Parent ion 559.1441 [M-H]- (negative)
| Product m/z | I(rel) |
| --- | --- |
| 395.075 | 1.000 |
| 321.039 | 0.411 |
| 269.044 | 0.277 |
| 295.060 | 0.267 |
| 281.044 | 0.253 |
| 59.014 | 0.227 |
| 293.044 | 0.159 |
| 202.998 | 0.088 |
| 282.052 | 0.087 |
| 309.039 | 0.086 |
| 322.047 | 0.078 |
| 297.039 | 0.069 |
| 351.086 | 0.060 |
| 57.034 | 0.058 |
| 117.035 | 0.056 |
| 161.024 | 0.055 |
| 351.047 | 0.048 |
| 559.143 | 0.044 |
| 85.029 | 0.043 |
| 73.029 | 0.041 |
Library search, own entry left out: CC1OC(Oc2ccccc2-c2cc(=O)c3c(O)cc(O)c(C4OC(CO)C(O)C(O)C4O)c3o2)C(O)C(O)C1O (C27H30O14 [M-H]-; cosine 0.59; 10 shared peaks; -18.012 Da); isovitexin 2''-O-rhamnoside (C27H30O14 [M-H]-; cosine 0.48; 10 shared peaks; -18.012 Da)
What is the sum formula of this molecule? C27H28O13
Ring/double-bond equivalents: 14
State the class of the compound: Phenylpropanoids and polyketides > Flavonoids > Flavonoid glycosides
Predicted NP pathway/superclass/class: Shikimates and Phenylpropanoids > Flavonoids
Proposed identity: Apimaysin
Give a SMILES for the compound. CC1OC(c2c(O)cc3oc(-c4ccc(O)cc4)cc(=O)c3c2O)C(OC2OC(C)C(O)C(O)C2O)C(O)C1=O
Which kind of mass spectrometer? Orbitrap ID-X
Energy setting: NCE 20/30/60 merged
